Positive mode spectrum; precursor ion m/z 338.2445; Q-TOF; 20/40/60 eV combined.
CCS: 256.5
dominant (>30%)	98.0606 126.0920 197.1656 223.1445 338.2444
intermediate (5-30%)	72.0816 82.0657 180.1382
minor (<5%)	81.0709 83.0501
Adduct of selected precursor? [M+H]+
What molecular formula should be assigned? C18H31N3O3
Q: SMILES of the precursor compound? O=C(CC1CCN(C(=O)NC2CCC(O)CC2)CC1)N1CCCC1
